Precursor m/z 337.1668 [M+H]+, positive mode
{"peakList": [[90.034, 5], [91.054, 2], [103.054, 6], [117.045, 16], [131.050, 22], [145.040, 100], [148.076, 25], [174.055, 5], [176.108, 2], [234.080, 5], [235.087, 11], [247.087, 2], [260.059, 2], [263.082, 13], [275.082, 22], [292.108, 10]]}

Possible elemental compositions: C12H20N10S (+0.6 ppm), C19H20N4O2 (+2.7 ppm), C11H24F4N4OS (-3.5 ppm); 43 CHNOPSFCl formulas within 10 ppm
Formula: C19H20N4O2
Indicative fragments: 91.054 = benzyl/tropylium
Best-matching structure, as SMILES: CN(C)C(=O)c1cccc(CCNC(=O)c2cccc3cn[nH]c23)c1
Which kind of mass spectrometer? Bruker timsTOF Pro 2
Which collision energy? 40 eV
Collision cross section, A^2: 175.9
